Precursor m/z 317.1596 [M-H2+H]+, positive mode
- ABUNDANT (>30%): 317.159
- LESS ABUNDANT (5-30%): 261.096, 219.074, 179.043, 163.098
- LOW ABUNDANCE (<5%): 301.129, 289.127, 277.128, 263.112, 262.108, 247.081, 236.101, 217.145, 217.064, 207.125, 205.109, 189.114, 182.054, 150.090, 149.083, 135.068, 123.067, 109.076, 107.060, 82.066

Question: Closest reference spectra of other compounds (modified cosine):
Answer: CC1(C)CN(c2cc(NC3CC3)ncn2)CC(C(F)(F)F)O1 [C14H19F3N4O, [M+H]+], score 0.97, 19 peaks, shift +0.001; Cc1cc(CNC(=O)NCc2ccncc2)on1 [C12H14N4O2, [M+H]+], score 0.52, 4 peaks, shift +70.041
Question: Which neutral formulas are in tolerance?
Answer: C16H22N4O3 (-3.8 ppm), C13H23FN4O4 (-7.4 ppm), C11H22N6O5 (+8.8 ppm); 27 CHNOPSFCl formulas within 10 ppm
Question: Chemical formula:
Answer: C16H22N4O3
Question: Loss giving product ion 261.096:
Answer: C4H8
Question: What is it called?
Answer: 5-cyano-N-[(1R,3R)-3-ethoxy-7-oxaspiro[3.5]nonan-1-yl]-1-methyl-1H-pyrazole-4-carboxamide
Question: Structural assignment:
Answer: CCOC1CC(NC(=O)c2cnn(C)c2C#N)C12CCOCC2
Question: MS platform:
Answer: Bruker timsTOF Pro 2
Question: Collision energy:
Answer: 40 eV
Question: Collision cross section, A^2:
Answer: 174.8
